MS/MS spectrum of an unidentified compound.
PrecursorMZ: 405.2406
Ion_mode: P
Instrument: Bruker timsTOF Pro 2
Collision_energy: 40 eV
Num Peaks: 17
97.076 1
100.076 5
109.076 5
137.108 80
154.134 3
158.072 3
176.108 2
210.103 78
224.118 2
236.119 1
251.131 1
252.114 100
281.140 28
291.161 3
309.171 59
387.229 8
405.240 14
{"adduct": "[M+H]+", "formula": "C23H28N6O", "groups": "amide; benzene ring; pyrazole; pyrimidine", "smiles": "Cc1cc(C)n(CCCNC(=O)CCc2c(C)nc3c4ccccc4nn3c2C)n1"}
